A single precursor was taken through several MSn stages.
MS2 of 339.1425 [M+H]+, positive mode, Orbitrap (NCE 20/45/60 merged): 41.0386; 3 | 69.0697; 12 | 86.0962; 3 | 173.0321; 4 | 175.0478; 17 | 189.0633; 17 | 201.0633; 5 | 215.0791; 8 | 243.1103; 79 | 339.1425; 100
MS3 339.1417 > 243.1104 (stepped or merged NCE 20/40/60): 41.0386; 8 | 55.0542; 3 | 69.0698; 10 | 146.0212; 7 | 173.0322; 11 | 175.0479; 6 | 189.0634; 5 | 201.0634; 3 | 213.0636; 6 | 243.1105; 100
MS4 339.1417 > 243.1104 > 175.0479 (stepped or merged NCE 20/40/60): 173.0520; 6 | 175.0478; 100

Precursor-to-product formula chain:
C16H18F3N4O+ -(C4H4N2O)-> C12H14F3N2+ -(C5H8)-> C7H6F3N2+
Question: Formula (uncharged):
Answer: C16H17F3N4O
Question: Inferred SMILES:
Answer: c1(C(F)(F)F)cc(N2CCC(COc3cnccn3)CC2)ccn1
Question: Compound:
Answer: 2-({1-[2-(trifluoromethyl)pyridin-4-yl]piperidin-4-yl}methoxy)pyrazine
